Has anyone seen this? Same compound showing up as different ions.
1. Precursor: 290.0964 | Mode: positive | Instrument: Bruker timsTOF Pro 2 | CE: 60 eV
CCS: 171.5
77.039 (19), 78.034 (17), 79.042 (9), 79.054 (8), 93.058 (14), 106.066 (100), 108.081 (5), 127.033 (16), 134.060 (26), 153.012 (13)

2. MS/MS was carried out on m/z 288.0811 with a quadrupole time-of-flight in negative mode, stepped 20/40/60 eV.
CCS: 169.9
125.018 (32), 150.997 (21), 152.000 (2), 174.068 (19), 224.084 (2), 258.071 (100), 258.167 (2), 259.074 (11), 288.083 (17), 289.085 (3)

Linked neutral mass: 289.0891 from 290.0964 as [M+H]+, 289.0884 from 288.0811 as [M-H]-
{"formula": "C14H15N3O2S", "fragments": "from the [M+H]+ precursor, 134.060 C8H8NO+; 127.033 C5H7N2S+; 106.066 C7H8N+; 78.034 C5H4N+; 77.039 C6H5+", "smiles": "CCc1cnccc1C(=O)Nc1nc2c(s1)COCC2"}
